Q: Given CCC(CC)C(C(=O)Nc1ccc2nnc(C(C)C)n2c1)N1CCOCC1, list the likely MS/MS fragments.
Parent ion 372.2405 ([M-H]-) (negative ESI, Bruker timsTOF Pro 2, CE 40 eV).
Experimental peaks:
abundant (over 30%): m/z 372.242 [C20H30N5O2-] 175.099 [C9H11N4-]
less abundant (5 to 30%): m/z 257.142 [C14H17N4O-] 256.121 [C13H14N5O-] 342.231 [C19H28N5O-] 272.115 [C13H14N5O2-] 242.106 [C12H12N5O-] 230.105 [C11H12N5O-]
CCS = 201.3
